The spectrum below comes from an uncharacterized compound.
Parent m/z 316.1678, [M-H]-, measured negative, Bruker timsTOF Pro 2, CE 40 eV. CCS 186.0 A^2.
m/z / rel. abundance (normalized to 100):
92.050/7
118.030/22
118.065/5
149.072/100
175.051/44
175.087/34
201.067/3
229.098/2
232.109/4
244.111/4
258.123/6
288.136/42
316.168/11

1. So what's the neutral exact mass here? 317.1739
2. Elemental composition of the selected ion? C17H22N3O3-
3. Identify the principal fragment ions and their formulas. 288.136 C15H18N3O3-, 175.087 C10H11N2O-, 175.051 C9H7N2O2-, 149.072 C8H9N2O-, 118.030 C7H4NO-
4. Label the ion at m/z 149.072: C8H9N2O-
5. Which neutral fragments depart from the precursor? C2H4 (ethylene) to 288.136
6. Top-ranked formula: C17H23N3O3
7. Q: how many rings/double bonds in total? 8
8. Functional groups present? amide, tertiary amine, benzene ring, morpholine
9. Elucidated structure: CNC(=O)c1cccc(NC(=O)C2(N3CCOCC3)CCC2)c1
